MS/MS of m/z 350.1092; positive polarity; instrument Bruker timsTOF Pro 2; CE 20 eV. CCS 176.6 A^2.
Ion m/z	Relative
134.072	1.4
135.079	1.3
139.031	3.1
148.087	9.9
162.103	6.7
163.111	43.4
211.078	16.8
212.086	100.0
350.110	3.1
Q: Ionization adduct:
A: [M+H]+
Q: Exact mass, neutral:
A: 349.1016
Q: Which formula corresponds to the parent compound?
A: C17H20ClN3OS
Q: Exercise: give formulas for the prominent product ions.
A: 212.086 C9H14N3OS+, 211.078 C9H13N3OS+, 148.087 C8H10N3+
Q: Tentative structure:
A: CC(c1ccc(Cl)cc1)S(=O)Cc1nnc(C2CC2)n1C1CC1
